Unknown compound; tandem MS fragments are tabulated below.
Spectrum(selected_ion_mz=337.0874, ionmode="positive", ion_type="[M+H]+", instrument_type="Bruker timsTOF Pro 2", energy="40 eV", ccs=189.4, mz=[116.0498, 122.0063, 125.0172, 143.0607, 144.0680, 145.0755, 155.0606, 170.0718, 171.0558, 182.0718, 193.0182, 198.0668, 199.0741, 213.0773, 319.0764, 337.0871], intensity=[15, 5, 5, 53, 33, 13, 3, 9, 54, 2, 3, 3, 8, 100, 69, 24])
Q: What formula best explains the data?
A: C16H12N6OS
Q: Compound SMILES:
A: O=C(Nc1nnc(-c2cccs2)[nH]1)c1cccc(-n2ccnc2)c1
